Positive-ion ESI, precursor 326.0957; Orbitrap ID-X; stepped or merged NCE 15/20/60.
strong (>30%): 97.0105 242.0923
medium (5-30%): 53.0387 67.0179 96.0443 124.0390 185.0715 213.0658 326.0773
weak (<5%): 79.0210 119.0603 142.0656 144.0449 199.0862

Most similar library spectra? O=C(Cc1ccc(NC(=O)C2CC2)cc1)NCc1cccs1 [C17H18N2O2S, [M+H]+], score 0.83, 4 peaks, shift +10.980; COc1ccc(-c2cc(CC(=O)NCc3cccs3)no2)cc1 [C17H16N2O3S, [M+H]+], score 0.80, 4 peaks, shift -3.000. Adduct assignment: [M+H]+. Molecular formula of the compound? C17H15N3O2S. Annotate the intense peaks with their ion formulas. 242.0923 C13H12N3O2+; 213.0658 C12H9N2O2+; 185.0715 C11H9N2O+; 97.0105 C5H5S+; 53.0387 C4H5+. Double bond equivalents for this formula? 12. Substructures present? lactam, benzene ring, thiophene. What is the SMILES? O=C1CC(c2nc(-c3ccccc3)no2)CN1Cc1cccs1.
